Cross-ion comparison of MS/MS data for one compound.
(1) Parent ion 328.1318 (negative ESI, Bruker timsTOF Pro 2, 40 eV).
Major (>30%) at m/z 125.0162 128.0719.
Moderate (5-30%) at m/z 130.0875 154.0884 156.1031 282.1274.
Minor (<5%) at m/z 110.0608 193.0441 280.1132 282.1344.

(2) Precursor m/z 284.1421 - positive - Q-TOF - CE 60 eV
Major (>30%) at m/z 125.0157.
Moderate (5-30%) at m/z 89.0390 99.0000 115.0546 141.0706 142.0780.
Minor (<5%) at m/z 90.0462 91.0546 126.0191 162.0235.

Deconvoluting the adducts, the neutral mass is 283.1336 from 328.1318 as [M+HCOO]-; 283.1348 from 284.1421 as [M+H]+.
Which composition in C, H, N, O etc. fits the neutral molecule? C15H22ClNO2
Peak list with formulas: from the [M+H]+ precursor, 142.0780 C11H10+, 141.0706 C11H9+, 125.0157 C7H6Cl+, 115.0546 C9H7+, 89.0390 C7H5+
Suggested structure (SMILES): CC(CC(=O)NC(C)(C)CO)Cc1ccc(Cl)cc1
